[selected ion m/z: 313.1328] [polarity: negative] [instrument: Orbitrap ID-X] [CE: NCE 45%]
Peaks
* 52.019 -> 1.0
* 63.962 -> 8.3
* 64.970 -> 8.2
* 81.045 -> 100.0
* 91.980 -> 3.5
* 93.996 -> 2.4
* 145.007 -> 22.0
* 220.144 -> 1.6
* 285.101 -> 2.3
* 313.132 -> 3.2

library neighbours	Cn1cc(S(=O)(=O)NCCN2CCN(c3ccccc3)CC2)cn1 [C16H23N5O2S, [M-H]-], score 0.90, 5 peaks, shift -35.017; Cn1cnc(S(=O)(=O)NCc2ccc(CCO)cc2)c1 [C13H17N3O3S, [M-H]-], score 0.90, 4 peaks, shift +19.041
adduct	[M-H]-
neutral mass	314.1413
formula	C13H22N4O3S
fragments	145.007 C4H5N2O2S-, 91.980 CH2NO2S-, 81.045 C4H5N2-, 64.970 HO2S-, 63.962 O2S-
smiles	Cn1cc(S(=O)(=O)NCC2(N3CCOCC3)CCC2)cn1
